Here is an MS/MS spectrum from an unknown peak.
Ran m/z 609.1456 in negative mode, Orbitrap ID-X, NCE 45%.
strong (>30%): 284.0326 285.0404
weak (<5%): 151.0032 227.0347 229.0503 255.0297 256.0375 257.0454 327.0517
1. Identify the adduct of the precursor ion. [M-H]-
2. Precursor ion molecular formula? C27H29O16-
3. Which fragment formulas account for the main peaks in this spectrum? 285.0404 C15H9O6-; 284.0326 C15H8O6-; 255.0297 C14H7O5-
4. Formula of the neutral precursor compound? C27H30O16
5. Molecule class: Flavonoids
6. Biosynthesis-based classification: Shikimates and Phenylpropanoids / Flavonoids
7. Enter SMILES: O=c1c(OC2OC(COC3OC(CO)C(O)C(O)C3O)C(O)C(O)C2O)c(-c2ccc(O)cc2)oc2cc(O)cc(O)c12
8. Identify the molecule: Kaempferol 3-O-gentiobioside
9. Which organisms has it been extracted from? Senna alata, Tribulus terrestris, Meconopsis horridula and others
